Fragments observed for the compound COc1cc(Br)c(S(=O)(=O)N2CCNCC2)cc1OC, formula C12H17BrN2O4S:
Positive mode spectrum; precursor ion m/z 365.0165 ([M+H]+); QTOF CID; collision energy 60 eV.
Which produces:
230.965 : 4 / 214.967 : 3 / 202.975 : 4 / 199.945 : 3 [C7H5BrO2+] / 198.106 : 3 / 187.949 : 3 / 174.921 : 3 / 172.960 : 5 [C6H6BrO+] / 170.943 : 7 [C6H4BrO+] / 166.085 : 5 / 149.040 : 3 / 135.046 : 3 [C8H7O2+] / 121.030 : 4 / 108.062 : 4 / 108.056 : 9 [C7H8O+] / 108.046 : 5 / 94.042 : 7 / 93.033 : 28 / 85.077 : 100 [C4H9N2+] / 79.054 : 3
